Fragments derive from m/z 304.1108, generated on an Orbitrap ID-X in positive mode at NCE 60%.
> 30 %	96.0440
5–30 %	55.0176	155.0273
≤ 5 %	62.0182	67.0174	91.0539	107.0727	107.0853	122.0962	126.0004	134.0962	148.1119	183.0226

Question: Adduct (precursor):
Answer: [M+H]+
Question: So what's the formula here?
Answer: C15H17N3O2S
Question: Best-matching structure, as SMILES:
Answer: c1nccnc1OC1CCC(NC(=O)c2cccs2)CC1
